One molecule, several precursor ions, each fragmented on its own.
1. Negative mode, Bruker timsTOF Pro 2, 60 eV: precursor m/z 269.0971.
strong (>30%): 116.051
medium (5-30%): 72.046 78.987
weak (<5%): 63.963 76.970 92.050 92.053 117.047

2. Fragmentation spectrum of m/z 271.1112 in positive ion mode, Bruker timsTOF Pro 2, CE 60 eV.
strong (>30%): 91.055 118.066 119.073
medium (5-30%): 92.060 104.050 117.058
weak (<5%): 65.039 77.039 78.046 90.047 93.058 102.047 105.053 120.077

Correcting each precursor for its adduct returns 270.1044 from 269.0971 as [M-H]-; 270.1039 from 271.1112 as [M+H]+.
What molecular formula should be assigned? C12H18N2O3S
Fragment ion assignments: from the [M+H]+ precursor, 118.066 C8H8N+, 117.058 C8H7N+, 91.055 C7H7+
Proposed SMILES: CCC(=O)NC(C)c1ccccc1NS(C)(=O)=O
